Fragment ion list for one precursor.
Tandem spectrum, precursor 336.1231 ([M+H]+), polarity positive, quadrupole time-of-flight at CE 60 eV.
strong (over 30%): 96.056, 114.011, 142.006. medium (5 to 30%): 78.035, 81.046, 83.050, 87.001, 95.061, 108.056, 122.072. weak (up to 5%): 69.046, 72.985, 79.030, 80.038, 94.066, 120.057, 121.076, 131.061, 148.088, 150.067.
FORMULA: C15H18ClN5O2
SMILES: Cn1cc(Cl)cc1C(=O)NC1CCOCC1Nc1ccncn1
